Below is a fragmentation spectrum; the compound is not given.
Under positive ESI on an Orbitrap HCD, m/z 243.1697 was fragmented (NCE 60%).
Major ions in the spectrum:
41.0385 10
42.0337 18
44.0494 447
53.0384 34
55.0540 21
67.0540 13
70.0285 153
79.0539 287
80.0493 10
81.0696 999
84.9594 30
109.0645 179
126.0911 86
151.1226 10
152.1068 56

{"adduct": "[M+H]+", "neutral_mass": "242.1630", "precursor_ion": "C12H23N2O3+", "fragments": "81.0696 C6H9+, 79.0539 C6H7+, 44.0494 C2H6N+", "formula": "C12H22N2O3", "rdbe": "3", "groups": "ester; amide; primary amine", "smiles": "N(C(=O)C1CCCC1CN)C(C)C(=O)OCC"}
